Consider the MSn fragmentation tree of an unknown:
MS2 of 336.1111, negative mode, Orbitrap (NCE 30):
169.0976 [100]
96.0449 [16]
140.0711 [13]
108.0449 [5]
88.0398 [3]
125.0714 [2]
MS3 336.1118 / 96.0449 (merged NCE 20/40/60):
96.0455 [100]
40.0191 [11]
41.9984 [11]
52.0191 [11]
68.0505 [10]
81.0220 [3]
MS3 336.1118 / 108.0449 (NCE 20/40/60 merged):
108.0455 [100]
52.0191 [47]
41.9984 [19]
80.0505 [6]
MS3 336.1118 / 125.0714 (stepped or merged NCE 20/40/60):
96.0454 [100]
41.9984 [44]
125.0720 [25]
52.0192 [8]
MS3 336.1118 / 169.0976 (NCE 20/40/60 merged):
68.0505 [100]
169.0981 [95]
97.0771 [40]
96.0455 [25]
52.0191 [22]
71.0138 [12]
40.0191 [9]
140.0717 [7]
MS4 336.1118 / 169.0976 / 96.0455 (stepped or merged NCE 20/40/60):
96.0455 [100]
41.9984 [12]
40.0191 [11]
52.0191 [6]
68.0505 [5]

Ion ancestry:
C16H19ClN3O3-, minus C11H13ClN2O2 gives C5H6NO-
C16H19ClN3O3-, minus C10H13ClN2O2 gives C6H6NO-
C16H19ClN3O3-, minus C10H10ClNO2 gives C6H9N2O-
C16H19ClN3O3-, minus C8H6ClNO gives C8H13N2O2-, minus C3H7NO gives C5H6NO-
Q: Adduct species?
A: [M-H]-
Q: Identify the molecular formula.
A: C16H20ClN3O3
Q: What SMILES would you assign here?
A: CC1OC2(CCN(C(=O)NCc3ccccc3Cl)CC2)NC1=O
